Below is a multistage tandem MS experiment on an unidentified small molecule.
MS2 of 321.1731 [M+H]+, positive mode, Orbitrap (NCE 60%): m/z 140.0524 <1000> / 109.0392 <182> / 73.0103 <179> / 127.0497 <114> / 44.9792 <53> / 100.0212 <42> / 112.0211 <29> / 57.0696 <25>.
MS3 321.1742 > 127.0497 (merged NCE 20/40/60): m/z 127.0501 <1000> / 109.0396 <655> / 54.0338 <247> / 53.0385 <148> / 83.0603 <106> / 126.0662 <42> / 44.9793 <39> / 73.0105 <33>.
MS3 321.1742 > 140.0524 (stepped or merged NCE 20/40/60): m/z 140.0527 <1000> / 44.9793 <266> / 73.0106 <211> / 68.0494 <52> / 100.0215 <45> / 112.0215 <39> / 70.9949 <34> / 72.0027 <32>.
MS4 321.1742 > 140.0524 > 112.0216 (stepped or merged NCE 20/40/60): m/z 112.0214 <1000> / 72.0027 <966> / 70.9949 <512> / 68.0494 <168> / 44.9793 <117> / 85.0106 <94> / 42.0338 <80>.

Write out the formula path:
C16H25N4OS+ -(C9H15N3O)-> C7H10NS+ -(C2H4)-> C5H6NS+
{"formula": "C16H24N4OS", "smiles": "Cc1csc(C(C)(C)NC(=O)c2cc(C)n(C(C)(C)C)n2)n1"}
